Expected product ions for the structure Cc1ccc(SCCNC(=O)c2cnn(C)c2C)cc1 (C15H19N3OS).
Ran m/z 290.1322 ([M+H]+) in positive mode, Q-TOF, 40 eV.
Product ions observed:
123.056 100 C6H7N2O+
123.027 28 C7H7S+
96.068 6 C5H8N2+
97.076 5 C5H9N2+
110.084 4
82.029 4
166.098 4 C8H12N3O+
139.075 2 C6H9N3O+
79.054 2 C6H7+
CCS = 169.1
